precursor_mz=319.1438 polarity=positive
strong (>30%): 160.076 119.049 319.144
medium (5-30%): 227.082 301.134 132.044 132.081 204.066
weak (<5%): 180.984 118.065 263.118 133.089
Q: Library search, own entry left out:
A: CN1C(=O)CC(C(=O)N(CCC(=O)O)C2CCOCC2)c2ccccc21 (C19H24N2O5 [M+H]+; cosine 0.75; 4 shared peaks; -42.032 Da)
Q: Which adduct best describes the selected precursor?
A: [M+H]+
Q: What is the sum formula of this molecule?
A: C20H18N2O2
Q: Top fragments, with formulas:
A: 301.134 C20H17N2O+; 227.082 C13H11N2O2+; 160.076 C10H10NO+; 132.081 C9H10N+; 132.044 C8H6NO+
Q: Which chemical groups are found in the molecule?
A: amide; benzene ring
Q: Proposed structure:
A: Cc1ccc(-c2cc(C(=O)N3CCCc4ccccc43)no2)cc1
Q: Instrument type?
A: Orbitrap ID-X
Q: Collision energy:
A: 20% (normalized)
